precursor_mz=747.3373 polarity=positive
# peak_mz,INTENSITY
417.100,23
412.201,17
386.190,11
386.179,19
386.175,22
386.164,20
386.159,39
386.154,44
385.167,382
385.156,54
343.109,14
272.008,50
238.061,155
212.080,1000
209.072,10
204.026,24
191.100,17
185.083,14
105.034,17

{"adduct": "[2M+Na]+", "formula": "C21H22N4O2", "fragments": "238.061 C13H8N3O2+; 212.080 C10H11N3NaO+", "smiles": "CN(Cc1nc2ccccc2c(=O)[nH]1)C(=O)NCC1(c2ccccc2)CC1", "instrument": "Bruker timsTOF Pro 2", "collision_energy": "60 eV", "ccs": "260.7"}
